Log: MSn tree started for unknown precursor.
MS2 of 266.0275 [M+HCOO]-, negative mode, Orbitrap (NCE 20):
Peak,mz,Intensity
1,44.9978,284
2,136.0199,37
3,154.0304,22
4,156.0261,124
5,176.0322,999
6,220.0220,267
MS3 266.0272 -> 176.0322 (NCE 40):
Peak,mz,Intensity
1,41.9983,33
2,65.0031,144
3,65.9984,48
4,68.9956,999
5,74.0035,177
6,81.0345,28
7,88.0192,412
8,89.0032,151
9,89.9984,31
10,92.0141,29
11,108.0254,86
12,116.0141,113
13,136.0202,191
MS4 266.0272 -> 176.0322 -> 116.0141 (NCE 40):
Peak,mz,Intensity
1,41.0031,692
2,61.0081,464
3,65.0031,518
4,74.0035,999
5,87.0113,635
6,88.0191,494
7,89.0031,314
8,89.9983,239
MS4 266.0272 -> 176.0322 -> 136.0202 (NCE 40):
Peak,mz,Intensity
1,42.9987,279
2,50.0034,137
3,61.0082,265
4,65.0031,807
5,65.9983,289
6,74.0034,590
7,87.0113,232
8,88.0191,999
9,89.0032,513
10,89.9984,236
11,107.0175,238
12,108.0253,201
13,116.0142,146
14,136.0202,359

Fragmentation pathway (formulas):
C9H7F3NO5- -(C2H2O4)-> C7H5F3NO- -(F3H3)-> C7H2NO-
C9H7F3NO5- -(C2H2O4)-> C7H5F3NO- -(F2H2)-> C7H3FNO-
1. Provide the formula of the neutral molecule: C8H6F3NO3
2. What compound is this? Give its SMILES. O=C(O)c1cccn(CC(F)(F)F)c1=O
